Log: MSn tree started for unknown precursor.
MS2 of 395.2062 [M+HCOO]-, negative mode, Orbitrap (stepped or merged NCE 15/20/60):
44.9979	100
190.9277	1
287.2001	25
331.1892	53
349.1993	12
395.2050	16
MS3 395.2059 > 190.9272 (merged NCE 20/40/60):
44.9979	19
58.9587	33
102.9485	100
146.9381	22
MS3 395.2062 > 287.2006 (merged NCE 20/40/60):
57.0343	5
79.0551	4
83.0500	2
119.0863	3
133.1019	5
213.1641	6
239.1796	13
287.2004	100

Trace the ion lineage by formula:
C21H31O7- -(C2H4O5)-> C19H27O2-
Neutral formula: C20H30O5. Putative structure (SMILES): C=C1CCC2C(C)(CO)C(O)CCC2(C)C1CC=C1C(=O)OCC1O. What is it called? Andropanolide. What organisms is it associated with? Andrographis paniculata.
